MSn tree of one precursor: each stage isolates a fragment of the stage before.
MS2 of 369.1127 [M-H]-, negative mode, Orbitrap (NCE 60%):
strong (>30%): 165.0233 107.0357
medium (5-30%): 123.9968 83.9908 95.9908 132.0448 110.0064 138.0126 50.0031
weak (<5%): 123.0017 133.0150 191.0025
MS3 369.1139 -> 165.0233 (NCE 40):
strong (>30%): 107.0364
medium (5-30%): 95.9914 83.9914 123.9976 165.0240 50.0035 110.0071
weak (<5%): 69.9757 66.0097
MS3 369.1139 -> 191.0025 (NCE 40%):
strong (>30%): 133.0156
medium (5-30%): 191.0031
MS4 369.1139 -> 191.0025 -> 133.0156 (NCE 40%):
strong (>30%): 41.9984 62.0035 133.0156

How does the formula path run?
C17H17N6O2S- -(C11H12N2O2)-> C6H5N4S-
C17H17N6O2S- -(C10H14N2O)-> C7H3N4OS- -(C2H2S)-> C5HN4O-
Formula: C17H18N6O2S
Smiles: CN(C)C(=O)Cc1ccccc1NC(=O)Nc1cn[nH]c1-c1nccs1
